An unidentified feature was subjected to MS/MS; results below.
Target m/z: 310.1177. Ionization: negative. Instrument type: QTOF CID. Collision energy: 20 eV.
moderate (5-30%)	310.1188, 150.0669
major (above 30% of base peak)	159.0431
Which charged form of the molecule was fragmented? [M-H]-. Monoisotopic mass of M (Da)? 311.1245. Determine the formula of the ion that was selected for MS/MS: C15H15F3N3O-. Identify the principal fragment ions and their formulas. 159.0431 C8H6F3-; 150.0669 C7H8N3O-. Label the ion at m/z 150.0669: C7H8N3O-. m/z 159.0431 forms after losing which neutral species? C7H9N3O. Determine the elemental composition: C15H16F3N3O. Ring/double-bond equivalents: 8. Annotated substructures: amide, benzene ring, imidazole, trifluoromethyl. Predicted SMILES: CC(Cc1ccccc1C(F)(F)F)NC(=O)Cn1ccnc1.
